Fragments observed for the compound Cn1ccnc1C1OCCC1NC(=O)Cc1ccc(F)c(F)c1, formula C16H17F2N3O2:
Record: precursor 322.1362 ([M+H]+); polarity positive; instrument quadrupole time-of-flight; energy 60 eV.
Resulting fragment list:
m/z|intensité|attribution
82.0529|88|C4H6N2+
83.0610|170|C4H7N2+
95.0609|180|C5H7N2+
96.0685|103|C5H8N2+
97.0770|162|C5H9N2+
107.0609|117|C6H7N2+
109.0767|212|
121.0769|182|
122.0777|94|
123.0560|92|
123.0926|432|
127.0363|999|C7H5F2+
133.0769|113|
138.1035|164|
148.0876|102|
150.1031|149|C8H12N3+
CCS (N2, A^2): 172.4
